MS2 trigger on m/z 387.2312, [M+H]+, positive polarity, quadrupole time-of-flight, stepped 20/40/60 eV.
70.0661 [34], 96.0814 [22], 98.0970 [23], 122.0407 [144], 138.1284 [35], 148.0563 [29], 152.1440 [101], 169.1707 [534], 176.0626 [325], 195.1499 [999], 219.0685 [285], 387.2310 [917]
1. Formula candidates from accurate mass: C19H34N2O4S (0.0 ppm), C20H27FN6O (+2.3 ppm), C20H30N6S (-3.5 ppm); 56 CHNOPSFCl formulas within 10 ppm
2. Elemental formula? C20H27FN6O
3. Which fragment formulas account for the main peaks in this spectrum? 219.0685 C10H8FN4O+, 195.1499 C11H19N2O+, 176.0626 C9H7FN3+, 169.1707 C10H21N2+, 152.1440 C10H18N+
4. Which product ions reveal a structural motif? 70.0661 = pyrrolinium (proline/pyrrolidine immonium)
5. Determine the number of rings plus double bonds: 10
6. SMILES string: C(=O)(NCc1nc(-c2ccc(F)cc2)n[nH]1)N1CCC(C2CCN(C)CC2)C1
